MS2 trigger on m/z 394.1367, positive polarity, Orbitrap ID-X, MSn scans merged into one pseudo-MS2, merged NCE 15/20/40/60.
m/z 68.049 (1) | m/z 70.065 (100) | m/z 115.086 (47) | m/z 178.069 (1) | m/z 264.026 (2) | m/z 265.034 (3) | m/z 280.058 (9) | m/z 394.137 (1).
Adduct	[M+H]+
Formula	C17H23N5O2S2
Fragments	280.058 C12H14N3OS2+; 115.086 C5H11N2O+; 70.065 C4H8N+
Class	Amino acids, peptides, and analogues
Name	A66
Smiles	Cc1nc(NC(=O)N2CCCC2C(N)=O)sc1-c1csc(C(C)(C)C)n1
